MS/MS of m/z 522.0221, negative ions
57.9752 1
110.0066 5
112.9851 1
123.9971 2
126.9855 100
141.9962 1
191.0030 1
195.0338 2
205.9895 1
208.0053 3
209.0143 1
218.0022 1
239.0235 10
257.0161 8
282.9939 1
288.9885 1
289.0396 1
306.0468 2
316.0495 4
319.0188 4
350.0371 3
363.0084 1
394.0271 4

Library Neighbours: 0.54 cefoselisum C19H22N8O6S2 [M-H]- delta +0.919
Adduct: [M-H]-
Formula: C19H17N5O7S3
Fragments: 126.9855 C5H3O2S-; 110.0066 C5H4NS-
Class: Lactams / Beta lactams
Smiles: CON=C(C(=O)NC1C(=O)N2C(C(=O)O)=C(CSC(=O)c3ccco3)CSC12)c1csc(N)n1
Name: Ceftiofur
Instrument: Orbitrap ID-X
Collision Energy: NCE 20%
